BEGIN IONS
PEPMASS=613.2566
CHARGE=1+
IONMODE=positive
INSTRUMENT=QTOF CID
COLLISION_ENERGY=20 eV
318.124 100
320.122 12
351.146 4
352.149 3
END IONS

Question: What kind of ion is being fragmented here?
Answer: [2M+Na]+
Question: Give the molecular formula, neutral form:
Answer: C16H22ClNO2
Question: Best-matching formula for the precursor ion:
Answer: C32H44Cl2N2NaO4+
Question: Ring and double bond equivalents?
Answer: 6
